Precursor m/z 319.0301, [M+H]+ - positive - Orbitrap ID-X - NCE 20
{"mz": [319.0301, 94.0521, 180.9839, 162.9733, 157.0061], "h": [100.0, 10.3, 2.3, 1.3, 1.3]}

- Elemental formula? C15H11ClN2O2S
- Which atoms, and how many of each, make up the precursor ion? C15H12ClN2O2S+
- Give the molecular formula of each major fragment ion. 94.0521 C5H6N2+
- Please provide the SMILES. O=S(=O)(Nc1cccnc1)c1ccc(Cl)c2ccccc12
